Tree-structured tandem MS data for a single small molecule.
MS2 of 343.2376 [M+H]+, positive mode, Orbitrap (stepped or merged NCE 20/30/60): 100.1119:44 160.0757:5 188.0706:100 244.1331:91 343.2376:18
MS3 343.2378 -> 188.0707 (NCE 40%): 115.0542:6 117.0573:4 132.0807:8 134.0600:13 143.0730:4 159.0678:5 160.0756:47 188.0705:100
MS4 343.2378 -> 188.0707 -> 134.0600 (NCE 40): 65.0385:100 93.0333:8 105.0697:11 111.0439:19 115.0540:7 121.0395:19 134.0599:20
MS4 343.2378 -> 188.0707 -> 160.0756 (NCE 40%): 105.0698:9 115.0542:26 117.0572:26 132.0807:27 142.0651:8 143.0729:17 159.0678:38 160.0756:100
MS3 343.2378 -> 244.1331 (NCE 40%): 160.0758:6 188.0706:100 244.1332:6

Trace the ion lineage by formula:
C21H31N2O2+ -(C10H21N)-> C11H10NO2+ -(C3H2O)-> C8H8NO+
C21H31N2O2+ -(C10H21N)-> C11H10NO2+ -(CO)-> C10H10NO+
C21H31N2O2+ -(C6H13N)-> C15H18NO2+
{"formula": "C21H30N2O2", "smiles": "c1(OCC(C)C)ccc2[nH]c(C)c(CN3CCC(C)CC3)c(=O)c2c1"}
